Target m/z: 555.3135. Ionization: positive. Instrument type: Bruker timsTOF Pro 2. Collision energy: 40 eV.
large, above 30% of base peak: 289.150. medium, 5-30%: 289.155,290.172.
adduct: [2M+Na]+
neutral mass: 266.1630
formula: C14H22N2O3
precursor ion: C28H44N4NaO6+
